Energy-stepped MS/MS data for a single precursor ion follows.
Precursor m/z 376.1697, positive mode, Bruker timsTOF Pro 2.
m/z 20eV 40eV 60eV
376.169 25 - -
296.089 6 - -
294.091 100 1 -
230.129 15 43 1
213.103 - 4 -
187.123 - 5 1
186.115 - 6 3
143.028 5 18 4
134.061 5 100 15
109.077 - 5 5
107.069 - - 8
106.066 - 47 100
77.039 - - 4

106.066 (C7H8N+) becomes the base peak at high energy, while 294.091 (C13H16N3O3S+) holds that role at low energy.
Precursor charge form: [M+H]+. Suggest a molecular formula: C19H25N3O3S. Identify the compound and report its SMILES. Cc1nc(S(=O)(=O)Cc2ccc(C(N)=O)cc2)n(C2CCCCC2)c1C. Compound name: 4-{[(1-cyclohexyl-4,5-dimethyl-1H-imidazol-2-yl)sulfonyl]methyl}benzamide.
